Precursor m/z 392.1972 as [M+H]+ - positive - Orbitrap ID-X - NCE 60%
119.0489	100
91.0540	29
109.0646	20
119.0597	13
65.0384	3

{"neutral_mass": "391.1896", "candidate_formulas": "C23H25N3O3 (+0.8 ppm), C15H29F4N3O2S (-4.4 ppm), C16H22FN9O2 (+4.8 ppm); 39 CHNOPSFCl formulas within 5 ppm", "formula": "C23H25N3O3", "fragments": "119.0489 C8H7O+; 109.0646 C7H9O+; 91.0540 C7H7+; 65.0384 C5H5+", "diagnostic_ions": "91.0540 = benzyl/tropylium", "smiles": "Cc1ccc(C(=O)N2CCC(NC(=O)Cc3ccc4c(c3)NC(=O)C4)CC2)cc1"}
